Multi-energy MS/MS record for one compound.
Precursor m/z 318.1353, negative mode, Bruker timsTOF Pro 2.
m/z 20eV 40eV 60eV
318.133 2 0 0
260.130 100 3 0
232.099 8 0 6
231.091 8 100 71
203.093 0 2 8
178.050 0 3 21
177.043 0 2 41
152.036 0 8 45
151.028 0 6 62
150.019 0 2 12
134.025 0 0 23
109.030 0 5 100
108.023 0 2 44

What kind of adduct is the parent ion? [M-H]-. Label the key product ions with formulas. 260.130 C15H18NO3-, 231.091 C13H13NO3-, 178.050 C9H8NO3-, 177.043 C9H7NO3-. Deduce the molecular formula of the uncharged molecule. C17H21NO5. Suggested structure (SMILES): CCOc1cc(C(=O)NC2CC=CCC2)ccc1OCC(=O)O. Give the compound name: 2-{4-[(cyclohex-3-en-1-yl)carbamoyl]-2-ethoxyphenoxy}acetic acid.
